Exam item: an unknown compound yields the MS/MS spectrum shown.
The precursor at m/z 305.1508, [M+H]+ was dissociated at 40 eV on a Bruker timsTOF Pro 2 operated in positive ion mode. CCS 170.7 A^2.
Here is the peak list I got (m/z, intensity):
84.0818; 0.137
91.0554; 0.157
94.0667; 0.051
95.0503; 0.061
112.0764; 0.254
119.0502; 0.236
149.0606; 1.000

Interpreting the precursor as [M+H]+ gives M = 305.1508 - 1.0073, i.e. 304.1435 Da.
Formula: C16H20N2O4, +4.0 ppm, RDBE 8 (one of 31 candidates at 10 ppm).
What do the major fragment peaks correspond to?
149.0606 C9H9O2+, loss of C7H12N2O2
119.0502 C8H7O+, loss of C8H14N2O3
112.0764 C6H10NO+, loss of C10H11NO3
95.0503 C6H7O+, loss of C10H14N2O3
94.0667 C6H8N+, loss of C10H13NO4
91.0554 C7H7+, loss of C9H14N2O4; benzyl/tropylium
84.0818 C5H10N+, loss of C11H11NO4
Bond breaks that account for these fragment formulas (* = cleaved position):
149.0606 *CCc1ccc2c(c1)OCO2
112.0764 *C1CCCCC(=O)N1
Conclusion: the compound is O=C1CCCCC(C(=O)NCCc2ccc3c(c2)OCO3)N1, formula C16H20N2O4.
